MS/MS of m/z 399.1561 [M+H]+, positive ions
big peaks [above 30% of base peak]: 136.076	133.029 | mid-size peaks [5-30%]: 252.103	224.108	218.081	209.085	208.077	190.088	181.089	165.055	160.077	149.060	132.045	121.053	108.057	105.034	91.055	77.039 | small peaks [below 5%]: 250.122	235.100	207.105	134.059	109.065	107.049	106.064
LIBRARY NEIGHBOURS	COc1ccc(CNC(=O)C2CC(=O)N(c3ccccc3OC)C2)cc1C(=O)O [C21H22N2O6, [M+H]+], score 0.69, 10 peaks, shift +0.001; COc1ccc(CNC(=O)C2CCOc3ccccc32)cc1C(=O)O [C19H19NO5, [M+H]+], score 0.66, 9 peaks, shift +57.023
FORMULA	C21H22N2O6
SMILES	COc1ccc(N2CC(C(=O)NCc3ccc(OC)c(C(=O)O)c3)CC2=O)cc1
INSTRUMENT	Bruker timsTOF Pro 2
COLLISION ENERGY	60 eV
CCS	191.7
